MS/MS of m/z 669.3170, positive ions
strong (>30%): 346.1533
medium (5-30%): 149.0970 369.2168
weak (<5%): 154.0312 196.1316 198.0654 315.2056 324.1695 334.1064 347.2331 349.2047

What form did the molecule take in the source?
[2M+Na]+
MolecularFormula:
C19H21N3O2
Identify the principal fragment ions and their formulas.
346.1533 C19H21N3NaO2+; 149.0970 C10H13O+
Substructures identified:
amide; methoxy; benzene ring; pyrazole
Give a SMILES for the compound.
COc1ccc(C(C)NC(=O)Cn2cc3ccccc3n2)cc1C
MS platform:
Bruker timsTOF Pro 2
Which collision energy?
stepped 20/40/60 eV
CCS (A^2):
254.6
